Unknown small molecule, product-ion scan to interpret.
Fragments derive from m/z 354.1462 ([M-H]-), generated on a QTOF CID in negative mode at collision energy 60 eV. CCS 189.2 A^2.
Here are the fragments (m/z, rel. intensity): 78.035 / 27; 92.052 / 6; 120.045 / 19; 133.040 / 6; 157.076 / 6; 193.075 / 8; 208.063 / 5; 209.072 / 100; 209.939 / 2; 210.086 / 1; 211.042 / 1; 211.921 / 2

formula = C19H21N3O4
smiles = O=C(NC(CN1CCOCC1)c1ccccc1)c1ccc(C(=O)O)nc1
